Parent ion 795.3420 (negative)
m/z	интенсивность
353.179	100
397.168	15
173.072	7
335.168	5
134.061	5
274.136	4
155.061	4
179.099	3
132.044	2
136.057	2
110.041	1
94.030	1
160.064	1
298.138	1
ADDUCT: [2M-H]-
FORMULA: C21H23FN4O3
FRAGMENTS: 397.168 C21H22FN4O3-, 353.179 C20H22FN4O-, 335.168 C20H20FN4-
RDBE: 12
SMILES: O=C(O)c1ccc(C(=O)NC2(CN3CCN(c4ccc(F)cc4)CC3)CC2)nc1
INSTRUMENT: Bruker timsTOF Pro 2
COLLISION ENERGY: 60 eV
CCS: 279.0
